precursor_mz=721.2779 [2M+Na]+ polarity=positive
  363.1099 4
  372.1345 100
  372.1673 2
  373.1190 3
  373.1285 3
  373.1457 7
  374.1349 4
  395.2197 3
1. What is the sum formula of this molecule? C20H19N3O3
2. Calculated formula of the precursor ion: C40H38N6NaO6+
3. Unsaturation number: 13
4. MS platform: Bruker timsTOF Pro 2
5. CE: 20 eV
6. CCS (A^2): 258.0
